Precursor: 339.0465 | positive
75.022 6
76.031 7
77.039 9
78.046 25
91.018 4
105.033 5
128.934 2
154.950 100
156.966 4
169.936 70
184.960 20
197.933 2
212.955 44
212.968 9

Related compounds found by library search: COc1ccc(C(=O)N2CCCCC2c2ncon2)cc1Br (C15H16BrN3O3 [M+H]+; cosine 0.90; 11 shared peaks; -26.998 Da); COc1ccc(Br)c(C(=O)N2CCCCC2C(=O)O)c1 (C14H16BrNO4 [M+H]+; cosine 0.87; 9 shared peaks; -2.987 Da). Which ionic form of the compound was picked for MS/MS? [M+H]+. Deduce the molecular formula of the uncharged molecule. C13H15BrN4O2. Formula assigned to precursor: C13H16BrN4O2+. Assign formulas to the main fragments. 212.955 C8H6BrO2+; 184.960 C7H6BrO+; 154.950 C6H4Br+; 105.033 C7H5O+; 78.046 C6H6+; 77.039 C6H5+; 76.031 C6H4+; 75.022 C6H3+. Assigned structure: CCn1cnnc1CNC(=O)c1ccc(OC)c(Br)c1. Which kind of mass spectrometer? Bruker timsTOF Pro 2. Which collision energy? 60 eV. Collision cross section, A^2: 175.1.
